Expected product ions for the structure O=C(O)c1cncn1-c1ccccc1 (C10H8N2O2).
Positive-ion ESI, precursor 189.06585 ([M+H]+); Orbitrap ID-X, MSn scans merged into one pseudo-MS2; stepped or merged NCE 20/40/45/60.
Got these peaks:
40.01821 14
63.02282 15
67.02897 15 C3H3N2+
89.03844 32
91.05409 23
95.02388 52 C4H3N2O+
113.03442 18 C4H5N2O2+
116.04935 32
117.05716 12
118.06499 34
145.07594 35 C9H9N2+
189.06576 100 C10H9N2O2+
